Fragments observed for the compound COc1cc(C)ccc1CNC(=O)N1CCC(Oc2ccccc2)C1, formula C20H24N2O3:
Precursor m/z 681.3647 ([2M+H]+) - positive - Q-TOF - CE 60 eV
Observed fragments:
strong (>30%): 135.080 [C9H11O+]
medium (5-30%): 192.093 106.075 133.065 [C9H9O+]
